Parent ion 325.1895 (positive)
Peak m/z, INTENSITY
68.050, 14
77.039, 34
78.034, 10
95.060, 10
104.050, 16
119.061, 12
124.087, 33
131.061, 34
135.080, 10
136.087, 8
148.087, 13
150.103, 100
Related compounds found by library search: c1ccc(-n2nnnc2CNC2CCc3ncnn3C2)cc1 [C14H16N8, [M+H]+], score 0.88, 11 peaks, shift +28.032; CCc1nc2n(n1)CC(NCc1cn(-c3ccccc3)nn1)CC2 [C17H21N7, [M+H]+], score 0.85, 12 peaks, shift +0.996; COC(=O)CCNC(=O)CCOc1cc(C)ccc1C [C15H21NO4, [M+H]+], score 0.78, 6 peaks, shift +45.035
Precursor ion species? [M+H]+
Which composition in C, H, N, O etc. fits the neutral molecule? C16H20N8
Which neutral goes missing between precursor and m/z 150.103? C8H9N5
Functional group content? secondary amine, benzene ring
What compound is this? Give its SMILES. CCc1nc2n(n1)CC(NCc1nnnn1-c1ccccc1)CC2
Known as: 2-ethyl-N-[(1-phenyl-1H-1,2,3,4-tetrazol-5-yl)methyl]-5H,6H,7H,8H-[1,2,4]triazolo[1,5-a]pyridin-6-amine
Which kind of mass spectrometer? Bruker timsTOF Pro 2
Which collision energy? 60 eV
Collision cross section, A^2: 175.3
